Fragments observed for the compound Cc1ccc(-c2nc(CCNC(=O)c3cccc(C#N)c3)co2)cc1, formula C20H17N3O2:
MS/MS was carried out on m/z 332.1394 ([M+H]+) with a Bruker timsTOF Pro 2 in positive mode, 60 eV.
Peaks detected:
- high: 91.0543 [C7H7+]	102.0340 [C7H4N+]	118.0655 [C8H8N+]
- mid: 69.0335	116.0560	119.0497 [C8H7O+]	130.0292 [C8H4NO+]	130.0411
Ion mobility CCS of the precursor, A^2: 184.6
